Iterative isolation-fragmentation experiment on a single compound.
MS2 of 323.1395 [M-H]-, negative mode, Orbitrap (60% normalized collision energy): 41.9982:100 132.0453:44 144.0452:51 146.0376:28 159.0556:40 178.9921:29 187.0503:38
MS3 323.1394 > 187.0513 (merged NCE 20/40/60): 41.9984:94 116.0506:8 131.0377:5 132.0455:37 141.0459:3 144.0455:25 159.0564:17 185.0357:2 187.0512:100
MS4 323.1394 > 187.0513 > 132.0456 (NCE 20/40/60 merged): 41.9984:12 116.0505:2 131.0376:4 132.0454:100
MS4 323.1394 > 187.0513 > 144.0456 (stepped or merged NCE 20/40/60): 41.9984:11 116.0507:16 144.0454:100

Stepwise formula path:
C19H19N2O3- -(C9H12O)-> C10H7N2O2- -(C2HNO)-> C8H6NO-
C19H19N2O3- -(C9H12O)-> C10H7N2O2- -(CHNO)-> C9H6NO-
{"formula": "C19H20N2O3", "smiles": "C1(=O)NCCc2c(NC(=O)Cc3ccc(C)c(OC)c3)cccc21", "name": "2-(3-methoxy-4-methylphenyl)-N-(1-oxo-1,2,3,4-tetrahydroisoquinolin-5-yl)acetamide"}
